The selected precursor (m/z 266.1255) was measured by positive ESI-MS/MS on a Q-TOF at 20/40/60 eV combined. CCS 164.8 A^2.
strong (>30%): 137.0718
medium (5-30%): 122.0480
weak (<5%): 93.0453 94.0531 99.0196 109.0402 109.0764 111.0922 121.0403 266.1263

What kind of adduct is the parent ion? [M+H]+. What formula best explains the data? C11H15N5O3. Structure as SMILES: c1(C(=O)N(C)Cc2noc(O)n2)cnn(C)c1CC.
